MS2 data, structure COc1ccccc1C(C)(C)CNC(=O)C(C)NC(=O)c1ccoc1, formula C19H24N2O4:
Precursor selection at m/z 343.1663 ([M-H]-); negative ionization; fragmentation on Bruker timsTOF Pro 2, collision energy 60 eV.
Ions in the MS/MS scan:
146.098 100 C10H12N-
94.028 37 C5H4NO-
130.068 35
108.045 25 C6H6NO-
67.019 23 C4H3O-
110.024 20 C5H4NO2-
Ion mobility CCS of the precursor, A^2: 180.7
